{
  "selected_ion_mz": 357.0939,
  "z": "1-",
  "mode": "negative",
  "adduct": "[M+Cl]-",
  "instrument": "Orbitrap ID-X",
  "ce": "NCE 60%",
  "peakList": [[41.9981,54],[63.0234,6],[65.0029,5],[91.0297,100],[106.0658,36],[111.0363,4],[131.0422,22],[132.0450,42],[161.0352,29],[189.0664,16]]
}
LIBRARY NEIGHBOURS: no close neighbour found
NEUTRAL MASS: 322.1241
CANDIDATE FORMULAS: C10H22N6O2S2 (-0.2 ppm), C15H16F2N4O2 (+1.1 ppm), C12H17F3N4O3 (-2.4 ppm), C18H15FN4O (+4.7 ppm); 23 CHNOPSFCl formulas within 5 ppm
FORMULA: C15H16F2N4O2
PRECURSOR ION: C15H16ClF2N4O2-
DIAGNOSTIC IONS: 41.9981 = cyanate
SMILES: O=C(Nc1cc(C(=O)NC)ccc1C)c1cn(C)nc1C(F)F
NAME: 3-(difluoromethyl)-1-methyl-N-[2-methyl-5-(methylcarbamoyl)phenyl]-1H-pyrazole-4-carboxamide
